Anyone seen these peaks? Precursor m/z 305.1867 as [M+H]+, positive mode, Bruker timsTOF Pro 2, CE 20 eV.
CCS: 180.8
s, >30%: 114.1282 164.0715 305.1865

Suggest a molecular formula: C17H24N2O3. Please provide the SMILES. COC(=O)c1ccc(NCC(=O)N2CC(C)CC(C)C2)cc1. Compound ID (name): methyl 4-{[2-(3,5-dimethylpiperidin-1-yl)-2-oxoethyl]amino}benzoate.
